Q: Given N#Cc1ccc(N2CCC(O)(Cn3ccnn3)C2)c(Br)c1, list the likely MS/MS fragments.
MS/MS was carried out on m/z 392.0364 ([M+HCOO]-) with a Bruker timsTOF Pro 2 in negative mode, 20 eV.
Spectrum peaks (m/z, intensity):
68.025 : 101 (C2H2N3-); 78.919 : 91 (Br-); 82.029 : 34 (C4H4NO-); 262.982 : 999 (C11H8BrN2O-); 346.030 : 740 (C14H13BrN5O-); 392.037 : 535
Collision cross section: 179.3
